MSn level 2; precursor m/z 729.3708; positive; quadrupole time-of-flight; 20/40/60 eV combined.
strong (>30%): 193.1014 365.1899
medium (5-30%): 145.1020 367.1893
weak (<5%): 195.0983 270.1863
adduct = [2M+H]+
neutral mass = 364.1821
formula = C19H28N2O3S
precursor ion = C38H57N4O6S2+
fragments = 145.1020 C11H13+
rdbe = 7
smiles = CS(=O)(=O)NCC1CCCCN1C(=O)Cc1ccc2c(c1)CCCC2
